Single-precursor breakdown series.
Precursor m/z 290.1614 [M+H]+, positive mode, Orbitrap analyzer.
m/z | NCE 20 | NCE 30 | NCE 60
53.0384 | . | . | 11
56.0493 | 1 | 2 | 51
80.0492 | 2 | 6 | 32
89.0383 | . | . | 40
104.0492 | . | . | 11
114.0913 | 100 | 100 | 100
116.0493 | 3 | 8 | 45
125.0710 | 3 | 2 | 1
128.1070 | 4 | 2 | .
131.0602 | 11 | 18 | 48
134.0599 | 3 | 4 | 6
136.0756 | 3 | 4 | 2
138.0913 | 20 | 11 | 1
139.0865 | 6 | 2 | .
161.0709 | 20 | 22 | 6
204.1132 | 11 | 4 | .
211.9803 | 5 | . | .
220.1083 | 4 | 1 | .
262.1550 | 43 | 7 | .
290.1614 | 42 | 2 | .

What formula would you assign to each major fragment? 114.0913 C6H12NO+, 80.0492 C5H6N+, 56.0493 C3H6N+, 53.0384 C4H5+. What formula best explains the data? C14H19N5O2. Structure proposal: CC1COCCN1Cc1cn(-c2ccnc(CO)c2)nn1.
